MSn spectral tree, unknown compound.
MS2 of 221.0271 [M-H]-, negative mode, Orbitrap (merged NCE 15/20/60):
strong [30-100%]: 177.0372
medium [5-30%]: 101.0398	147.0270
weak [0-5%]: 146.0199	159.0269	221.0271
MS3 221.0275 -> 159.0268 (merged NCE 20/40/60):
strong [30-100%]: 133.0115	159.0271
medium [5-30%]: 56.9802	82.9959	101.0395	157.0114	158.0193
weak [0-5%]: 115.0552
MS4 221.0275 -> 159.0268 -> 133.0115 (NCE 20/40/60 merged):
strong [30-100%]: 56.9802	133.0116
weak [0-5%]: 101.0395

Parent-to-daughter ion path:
C11H9O3S- -(CH2O3)-> C10H7S- -(C2H2)-> C8H5S-
Which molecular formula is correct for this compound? C11H10O3S. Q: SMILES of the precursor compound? COCc1c(C(=O)O)sc2ccccc12.
